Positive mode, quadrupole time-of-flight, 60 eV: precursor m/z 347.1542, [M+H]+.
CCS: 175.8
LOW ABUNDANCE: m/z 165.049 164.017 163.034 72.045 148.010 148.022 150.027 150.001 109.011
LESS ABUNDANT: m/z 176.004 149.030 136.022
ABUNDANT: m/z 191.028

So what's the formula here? C17H22N4O2S
Structure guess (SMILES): CN(C)C(=O)N1CCC(C(=O)N=c2sc3ccccc3n2C)CC1
